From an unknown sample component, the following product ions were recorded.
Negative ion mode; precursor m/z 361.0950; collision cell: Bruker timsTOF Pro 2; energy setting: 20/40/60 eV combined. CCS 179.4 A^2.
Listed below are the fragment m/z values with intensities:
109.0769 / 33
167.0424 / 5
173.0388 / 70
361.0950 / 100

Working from [M-H]-: M = 361.0950 + 1.0073 = 362.1023 Da.
10 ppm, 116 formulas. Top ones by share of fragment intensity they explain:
C12H14N10O2S +0.2 ppm, 100%
C14H17F3N4O2S -0.4 ppm, 100%
C16H15FN4O5 -1.0 ppm, 100%
C12H11F5N8 -1.1 ppm, 100%
C22H13F3N2 -2.2 ppm, 100%
No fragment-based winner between C14H17F3N4O2S and C12H11F5N8; C14H17F3N4O2S is assigned (-0.4 ppm, RDBE 7).
Assign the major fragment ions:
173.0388 C6H9N2O2S-, loss of C8H7F3N2
167.0424 C8H5F2N2-, loss of C6H11FN2O2S
109.0769 C6H9N2-, loss of C8H7F3N2O2S
These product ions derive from CCn1cc(S(=O)(=O)Nc2ccccc2NCC(F)(F)F)nc1C, molecular formula C14H17F3N4O2S.
